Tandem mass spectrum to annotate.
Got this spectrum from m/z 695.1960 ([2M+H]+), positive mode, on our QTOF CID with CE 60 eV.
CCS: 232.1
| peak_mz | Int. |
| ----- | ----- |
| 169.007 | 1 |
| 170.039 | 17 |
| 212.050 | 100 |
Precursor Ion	C32H35N6O8S2+
Fragments	170.039 C6H8N3OS+
Formula	C16H17N3O4S
Groups	amide, methoxy, benzene ring, thiazole
Smiles	COc1ccc2c(c1)OCCN(C(=O)c1csc(NC(C)=O)n1)C2
